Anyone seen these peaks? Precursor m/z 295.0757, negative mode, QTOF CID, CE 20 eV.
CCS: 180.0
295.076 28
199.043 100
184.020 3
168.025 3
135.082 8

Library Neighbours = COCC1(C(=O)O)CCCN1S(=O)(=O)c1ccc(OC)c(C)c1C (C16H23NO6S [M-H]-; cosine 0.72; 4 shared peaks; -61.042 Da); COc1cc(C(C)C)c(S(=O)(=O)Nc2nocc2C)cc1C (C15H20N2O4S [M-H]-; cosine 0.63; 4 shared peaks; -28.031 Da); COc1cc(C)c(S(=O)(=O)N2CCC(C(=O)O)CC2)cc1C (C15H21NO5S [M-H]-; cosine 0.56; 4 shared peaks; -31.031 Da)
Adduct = [M-H]-
Formula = C13H16N2O4S
Fragments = 199.043 C9H11O3S-; 184.020 C8H8O3S-; 135.082 C9H11O-
Groups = methoxy, sulfonamide, benzene ring
Smiles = c1(S(=O)(=O)Nc2nocc2C)cc(C)c(OC)cc1C
